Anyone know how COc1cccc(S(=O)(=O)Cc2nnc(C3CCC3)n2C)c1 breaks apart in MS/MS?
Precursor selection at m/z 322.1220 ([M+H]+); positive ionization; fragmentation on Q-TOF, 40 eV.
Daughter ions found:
m/z: 95.061; 97.064; 109.063; 109.076; 110.072; 110.085; 111.080; 122.072; 123.079; 124.087; 136.088; 138.066; 150.103; 151.111; 163.087; 166.098
Rel. Int.: 8; 18; 4; 7; 3; 7; 3; 71; 45; 28; 72; 10; 82; 100; 40; 6
ann: -; -; C7H9O+; -; C5H8N3+; -; -; C6H8N3+; -; C6H10N3+; C7H10N3+; -; C8H12N3+; -; -; -
CCS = 176.6
